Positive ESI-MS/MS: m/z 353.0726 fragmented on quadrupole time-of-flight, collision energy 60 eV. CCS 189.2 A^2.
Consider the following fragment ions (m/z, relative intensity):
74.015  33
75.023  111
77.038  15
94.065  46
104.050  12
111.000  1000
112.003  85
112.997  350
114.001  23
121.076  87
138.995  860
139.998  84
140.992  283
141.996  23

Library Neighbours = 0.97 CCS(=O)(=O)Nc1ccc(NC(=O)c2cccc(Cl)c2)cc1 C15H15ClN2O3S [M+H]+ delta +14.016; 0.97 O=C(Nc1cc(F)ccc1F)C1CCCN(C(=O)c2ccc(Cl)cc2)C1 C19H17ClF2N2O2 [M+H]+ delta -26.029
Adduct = [M+H]+
Formula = C16H17ClN2O3S
Fragments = 138.995 C7H4ClO+, 121.076 C7H9N2+, 111.000 C6H4Cl+, 94.065 C6H8N+, 75.023 C6H3+
Groups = amide; aniline nitrogen; sulfonamide; benzene ring; aryl chloride
Smiles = CCS(=O)(=O)Nc1ccc(NC(=O)c2ccc(Cl)cc2)cc1C
